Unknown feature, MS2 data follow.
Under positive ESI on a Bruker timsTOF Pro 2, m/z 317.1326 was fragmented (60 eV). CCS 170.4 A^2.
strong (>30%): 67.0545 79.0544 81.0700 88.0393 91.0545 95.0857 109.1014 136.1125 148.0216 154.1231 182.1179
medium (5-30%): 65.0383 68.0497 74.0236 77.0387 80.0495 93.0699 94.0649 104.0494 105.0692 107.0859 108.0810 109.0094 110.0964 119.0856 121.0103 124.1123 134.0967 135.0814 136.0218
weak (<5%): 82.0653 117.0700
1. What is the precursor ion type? [M+H]+
2. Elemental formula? C17H20N2O2S
3. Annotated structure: O=C(O)C1CC2CCCCC2N1Cc1nc2ccccc2s1
